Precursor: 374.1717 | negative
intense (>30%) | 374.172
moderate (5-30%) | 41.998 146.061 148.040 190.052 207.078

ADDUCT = [M-H]-
CANDIDATE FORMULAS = C19H25N3O5 (-1.2 ppm), C12H22FN9O4 (+2.9 ppm), C12H30FN5O3S2 (+4.2 ppm); 32 CHNOPSFCl formulas within 5 ppm
FORMULA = C19H25N3O5
PRECURSOR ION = C19H24N3O5-
FRAGMENTS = 207.078 C10H11N2O3-, 190.052 C10H8NO3-, 148.040 C8H6NO2-, 146.061 C9H8NO-, 41.998 CNO-
DIAGNOSTIC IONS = 41.998 = cyanate
SMILES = COc1cccc(C(=O)NCC(=O)NC2CCC(=O)NC2C2CCCO2)c1
INSTRUMENT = Orbitrap ID-X
COLLISION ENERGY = stepped or merged NCE 20/30/45/60
